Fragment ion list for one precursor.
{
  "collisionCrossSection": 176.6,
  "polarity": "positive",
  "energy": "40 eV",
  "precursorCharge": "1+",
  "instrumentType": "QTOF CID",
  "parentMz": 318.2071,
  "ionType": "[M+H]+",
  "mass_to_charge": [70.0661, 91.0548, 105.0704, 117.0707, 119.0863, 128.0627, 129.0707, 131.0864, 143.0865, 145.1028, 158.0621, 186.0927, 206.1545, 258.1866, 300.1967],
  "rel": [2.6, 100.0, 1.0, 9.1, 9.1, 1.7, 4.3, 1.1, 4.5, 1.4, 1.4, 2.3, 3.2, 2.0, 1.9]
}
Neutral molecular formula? C19H27NO3
Compound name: 2-[1-(hydroxymethyl)cyclopropyl]-1-[3-(3-phenylpropoxy)pyrrolidin-1-yl]ethan-1-one
Suggested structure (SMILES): O=C(CC1(CO)CC1)N1CCC(OCCCc2ccccc2)C1
